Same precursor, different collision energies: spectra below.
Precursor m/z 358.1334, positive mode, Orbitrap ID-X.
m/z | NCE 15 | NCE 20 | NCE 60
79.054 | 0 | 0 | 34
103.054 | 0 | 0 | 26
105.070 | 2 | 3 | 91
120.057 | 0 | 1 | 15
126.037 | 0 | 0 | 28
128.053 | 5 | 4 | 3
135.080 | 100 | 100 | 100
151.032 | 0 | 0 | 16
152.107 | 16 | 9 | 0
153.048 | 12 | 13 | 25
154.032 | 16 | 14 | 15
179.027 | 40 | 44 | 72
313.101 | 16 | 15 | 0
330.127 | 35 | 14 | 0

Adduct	[M+H]+
Formula	C17H19N5O2S
Smiles	COc1ccc(CCNC(=O)c2c(-n3cnnn3)sc(C)c2C)cc1
